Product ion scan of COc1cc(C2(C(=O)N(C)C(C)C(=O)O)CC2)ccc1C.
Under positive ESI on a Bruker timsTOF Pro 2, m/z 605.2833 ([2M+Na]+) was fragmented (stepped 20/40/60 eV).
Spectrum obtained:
No.	m/e	INTENSITY	assignment
1	147.0657	7
2	229.0838	85
3	314.1361	100	C16H21NNaO4+
Collision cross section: 232.2
